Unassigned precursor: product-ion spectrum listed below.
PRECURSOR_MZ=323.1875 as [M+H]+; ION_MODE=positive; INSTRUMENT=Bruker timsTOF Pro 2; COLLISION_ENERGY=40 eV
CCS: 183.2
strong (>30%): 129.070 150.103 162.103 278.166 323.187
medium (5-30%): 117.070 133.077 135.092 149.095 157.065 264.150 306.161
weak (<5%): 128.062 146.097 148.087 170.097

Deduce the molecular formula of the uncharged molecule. C19H22N4O. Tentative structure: Cc1cc(N2CCc3c(CC(N)=O)cccc3C2)nc(C2CC2)n1. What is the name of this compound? 2-[2-(2-cyclopropyl-6-methylpyrimidin-4-yl)-1,2,3,4-tetrahydroisoquinolin-5-yl]acetamide.
